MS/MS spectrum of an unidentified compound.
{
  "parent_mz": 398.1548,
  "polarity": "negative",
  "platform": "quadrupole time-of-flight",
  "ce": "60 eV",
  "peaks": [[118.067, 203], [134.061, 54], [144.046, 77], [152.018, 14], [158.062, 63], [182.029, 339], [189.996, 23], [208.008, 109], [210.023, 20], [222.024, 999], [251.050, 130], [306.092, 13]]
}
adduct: [M-H]-
formula: C21H25N3O3S
smiles: O=C(CN1CCN(Cc2ccccc2)CC1)Nc1ccc2c(c1)S(=O)(=O)CC2
